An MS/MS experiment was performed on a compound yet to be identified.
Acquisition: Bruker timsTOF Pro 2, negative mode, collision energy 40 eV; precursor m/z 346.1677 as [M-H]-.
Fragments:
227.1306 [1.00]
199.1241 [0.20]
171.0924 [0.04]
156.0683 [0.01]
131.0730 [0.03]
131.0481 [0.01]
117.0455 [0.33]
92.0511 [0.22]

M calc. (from [M-H]-): 346.1677 + 1.0073 = 347.1750 Da
Considering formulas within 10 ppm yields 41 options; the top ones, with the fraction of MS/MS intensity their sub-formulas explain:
C20H21N5O +1.1 ppm, 100%
C17H22FN5O2 -2.2 ppm, 100%
C18H26N3O2P -3.7 ppm, 100%
C19H26ClN3O -4.2 ppm, 100%
C17H25N5OS -8.7 ppm, 100%
Coverage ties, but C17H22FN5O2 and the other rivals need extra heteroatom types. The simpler C20H21N5O is right (+1.1 ppm; RDBE 13).
Annotated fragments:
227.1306 C13H15N4-, loss of C7H5NO
117.0455 C7H5N2-, loss of C13H15N3O
92.0511 C6H6N-, loss of C14H14N4O
Matched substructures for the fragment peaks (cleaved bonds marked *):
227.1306 *Nc1ccc(-c2nnc3n2CCCCC3)cc1
92.0511 *Nc1ccccc1
Conclusion: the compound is O=C(Nc1ccccc1)Nc1ccc(-c2nnc3n2CCCCC3)cc1, formula C20H21N5O.
